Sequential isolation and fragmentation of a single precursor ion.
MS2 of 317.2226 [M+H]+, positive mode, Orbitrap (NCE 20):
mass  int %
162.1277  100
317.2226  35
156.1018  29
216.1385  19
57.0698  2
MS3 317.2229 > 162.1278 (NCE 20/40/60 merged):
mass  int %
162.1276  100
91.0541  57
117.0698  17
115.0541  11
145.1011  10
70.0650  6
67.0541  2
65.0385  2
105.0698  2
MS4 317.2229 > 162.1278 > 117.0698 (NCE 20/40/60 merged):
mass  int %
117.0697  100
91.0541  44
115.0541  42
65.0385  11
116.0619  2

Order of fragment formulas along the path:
C19H29N2O2+ -(C8H13NO2)-> C11H16N+ -(C2H7N)-> C9H9+
{"formula": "C19H28N2O2", "name": "N-[3-(2-benzylpyrrolidin-1-yl)-3-oxopropyl]-2,2-dimethylpropanamide", "smiles": "CC(C)(C)C(=O)NCCC(=O)N1CCCC1Cc1ccccc1"}
